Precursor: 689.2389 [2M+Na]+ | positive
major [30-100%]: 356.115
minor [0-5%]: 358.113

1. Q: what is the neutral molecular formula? C17H20ClN3O2
2. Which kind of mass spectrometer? Bruker timsTOF Pro 2
3. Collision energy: 60 eV
4. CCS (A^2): 252.1
